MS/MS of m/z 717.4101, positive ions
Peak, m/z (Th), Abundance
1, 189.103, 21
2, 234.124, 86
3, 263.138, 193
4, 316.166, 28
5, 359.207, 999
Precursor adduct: [2M+H]+
What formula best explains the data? C19H26N4O3
Enter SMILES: CCN1C(=O)CC(C(=O)N(C)Cc2occc2C)C1c1cnn(C)c1C
Instrument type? Bruker timsTOF Pro 2
Energy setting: 20 eV
Collision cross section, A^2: 274.8
